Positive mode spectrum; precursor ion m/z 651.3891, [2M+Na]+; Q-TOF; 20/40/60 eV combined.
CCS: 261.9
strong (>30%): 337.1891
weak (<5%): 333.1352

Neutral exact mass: 314.1994. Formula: C19H26N2O2. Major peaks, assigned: 337.1891 C19H26N2NaO2+. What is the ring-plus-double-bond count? 8.
